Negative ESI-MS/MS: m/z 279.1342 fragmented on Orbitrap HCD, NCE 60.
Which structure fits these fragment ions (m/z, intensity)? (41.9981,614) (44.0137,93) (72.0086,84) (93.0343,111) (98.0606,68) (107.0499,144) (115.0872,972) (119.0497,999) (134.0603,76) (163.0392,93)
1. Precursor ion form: [M-H]-
2. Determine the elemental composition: C14H20N2O4
3. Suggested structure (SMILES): CC(C)C(N)C(=O)NC(Cc1ccc(O)cc1)C(=O)O
4. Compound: Val-Tyr
